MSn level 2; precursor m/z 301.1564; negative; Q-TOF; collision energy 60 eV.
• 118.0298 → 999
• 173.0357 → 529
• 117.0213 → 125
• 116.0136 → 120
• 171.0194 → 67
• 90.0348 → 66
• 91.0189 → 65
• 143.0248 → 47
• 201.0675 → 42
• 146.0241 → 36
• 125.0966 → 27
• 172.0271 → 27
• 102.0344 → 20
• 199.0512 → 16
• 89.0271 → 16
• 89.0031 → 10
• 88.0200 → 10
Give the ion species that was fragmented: [M-H]-
Anyone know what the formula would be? C17H22N2O3
Fragmentation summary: 173.0357 C9H5N2O2-, 118.0298 C7H4NO-, 117.0213 C7H3NO-
Functional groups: amide, phenol, alcohol, nitrile, benzene ring
Give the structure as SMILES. c1c(O)cc(C(=O)NCC(CO)C2CCCCC2)cc1C#N
